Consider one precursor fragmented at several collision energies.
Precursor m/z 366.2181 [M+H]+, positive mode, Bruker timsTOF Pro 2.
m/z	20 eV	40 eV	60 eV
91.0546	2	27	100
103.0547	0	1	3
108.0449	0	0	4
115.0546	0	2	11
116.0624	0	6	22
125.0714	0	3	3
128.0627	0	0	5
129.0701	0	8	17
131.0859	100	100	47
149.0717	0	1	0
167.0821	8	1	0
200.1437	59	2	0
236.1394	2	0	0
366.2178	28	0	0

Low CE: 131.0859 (C10H11+) most intense. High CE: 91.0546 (C7H7+) most intense.
1. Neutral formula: C22H27N3O2
2. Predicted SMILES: c1cccc(C=C(C)CN2CCC(Oc3ccnc(CNC(C)=O)c3)C2)c1
3. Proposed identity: N-[(4-{[1-(2-methyl-3-phenylprop-2-en-1-yl)pyrrolidin-3-yl]oxy}pyridin-2-yl)methyl]acetamide
